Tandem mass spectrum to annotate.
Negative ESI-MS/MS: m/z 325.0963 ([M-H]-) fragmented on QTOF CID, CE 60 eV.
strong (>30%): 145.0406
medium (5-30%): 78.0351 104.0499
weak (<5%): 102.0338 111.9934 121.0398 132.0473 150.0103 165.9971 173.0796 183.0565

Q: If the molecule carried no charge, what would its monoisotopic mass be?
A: 326.1033
Q: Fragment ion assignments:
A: 145.0406 C8H5N2O-, 104.0499 C7H6N-, 78.0351 C5H4N-
Q: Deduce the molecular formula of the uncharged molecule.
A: C15H19ClN2O4
Q: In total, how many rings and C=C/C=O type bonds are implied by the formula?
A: 7
Q: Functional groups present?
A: carboxylic acid, amide, pyridine, aryl chloride
Q: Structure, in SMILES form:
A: CCOC1CC(NC(=O)c2ccncc2Cl)(C(=O)O)C1(C)C
Q: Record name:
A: 1-(3-chloropyridine-4-amido)-3-ethoxy-2,2-dimethylcyclobutane-1-carboxylic acid
